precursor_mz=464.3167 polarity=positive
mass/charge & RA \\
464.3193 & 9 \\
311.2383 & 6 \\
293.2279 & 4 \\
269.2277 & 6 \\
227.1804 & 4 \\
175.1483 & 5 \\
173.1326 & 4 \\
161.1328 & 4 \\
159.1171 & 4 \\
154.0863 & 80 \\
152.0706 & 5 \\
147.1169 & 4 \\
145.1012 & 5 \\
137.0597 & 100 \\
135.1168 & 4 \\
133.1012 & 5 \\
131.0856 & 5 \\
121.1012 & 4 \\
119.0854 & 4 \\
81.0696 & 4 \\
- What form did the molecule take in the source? [M+H]+
- Monoisotopic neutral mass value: 463.3086
- Possible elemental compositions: C23H47ClN3O2P (0.0 ppm), C30H41NO3 (+1.7 ppm), C22H45N3O5S (+3.1 ppm), C20H39F6N5 (-3.3 ppm), C24H42N5O2P (+3.9 ppm); 24 CHNOPSFCl formulas within 5 ppm
- What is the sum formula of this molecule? C30H41NO3
- Elemental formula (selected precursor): C30H42NO3+
- RDBE: 11
- Present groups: amide; phenol; benzene ring
- Identity: dopamine-C22:6
- Tentative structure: Oc1cc(CCNC(=O)CCC=CCC=CCC=CCC=CCC=CCC=CCC)ccc1O
- Instrument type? Orbitrap ID-X
- CE: NCE 15
